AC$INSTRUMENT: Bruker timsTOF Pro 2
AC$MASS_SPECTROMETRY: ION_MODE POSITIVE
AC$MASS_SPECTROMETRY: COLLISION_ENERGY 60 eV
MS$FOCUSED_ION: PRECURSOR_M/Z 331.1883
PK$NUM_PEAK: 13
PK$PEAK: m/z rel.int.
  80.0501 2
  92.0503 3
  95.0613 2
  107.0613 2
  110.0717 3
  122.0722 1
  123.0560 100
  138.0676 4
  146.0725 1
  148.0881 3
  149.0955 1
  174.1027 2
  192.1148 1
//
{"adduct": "[M+H]+", "candidate_formulas": "C16H22N6O2 (+1.8 ppm), C10H24F2N6O4 (-5.1 ppm), C9H27FN8S2 (+7.9 ppm), C16H27FN2O2S (+10.0 ppm); 38 CHNOPSFCl formulas within 10 ppm", "formula": "C16H22N6O2", "precursor_ion": "C16H23N6O2+", "smiles": "C1CC1c1n[nH]c(C2CCC(CNC(=O)c3nn(C)cc3C)O2)n1"}
